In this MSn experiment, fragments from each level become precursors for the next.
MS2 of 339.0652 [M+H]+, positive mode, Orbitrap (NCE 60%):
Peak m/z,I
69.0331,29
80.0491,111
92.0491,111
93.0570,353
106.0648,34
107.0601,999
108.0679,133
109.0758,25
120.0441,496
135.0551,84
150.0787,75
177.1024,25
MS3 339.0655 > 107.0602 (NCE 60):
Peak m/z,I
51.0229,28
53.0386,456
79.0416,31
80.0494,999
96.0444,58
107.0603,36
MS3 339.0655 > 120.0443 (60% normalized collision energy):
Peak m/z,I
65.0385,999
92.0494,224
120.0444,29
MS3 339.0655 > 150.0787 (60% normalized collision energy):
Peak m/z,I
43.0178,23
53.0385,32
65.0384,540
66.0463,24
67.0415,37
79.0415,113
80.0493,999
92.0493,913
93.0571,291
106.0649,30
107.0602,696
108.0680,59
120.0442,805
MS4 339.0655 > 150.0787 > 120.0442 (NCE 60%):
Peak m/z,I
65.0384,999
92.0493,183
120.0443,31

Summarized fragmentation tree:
C16H17Cl2N2O2+ -(C10H10Cl2O2)-> C6H7N2+
C16H17Cl2N2O2+ -(C9H11Cl2NO)-> C7H6NO+
C16H17Cl2N2O2+ -(C8H7Cl2O)-> C8H10N2O+ -(CH4N)-> C7H6NO+
- Formula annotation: C16H16Cl2N2O2
- Structural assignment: O=C(CCCOc1ccc(Cl)cc1Cl)NCc1ccncc1
